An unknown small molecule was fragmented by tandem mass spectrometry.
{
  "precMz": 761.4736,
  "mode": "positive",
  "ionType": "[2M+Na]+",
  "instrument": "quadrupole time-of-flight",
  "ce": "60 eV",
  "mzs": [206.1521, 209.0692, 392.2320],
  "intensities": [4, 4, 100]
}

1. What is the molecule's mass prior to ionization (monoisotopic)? 369.2416
2. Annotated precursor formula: C44H62N6NaO4+
3. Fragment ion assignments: 392.2320 C22H31N3NaO2+, 209.0692 C11H10N2NaO+, 206.1521 C11H21NNaO+
4. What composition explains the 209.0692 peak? C11H10N2NaO+
5. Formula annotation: C22H31N3O2
6. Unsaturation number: 9
7. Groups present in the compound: urea; benzene ring; indole; piperidine
8. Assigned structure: O=C(NCCc1c[nH]c2ccccc12)N1CCC(OCC2CCCC2)CC1
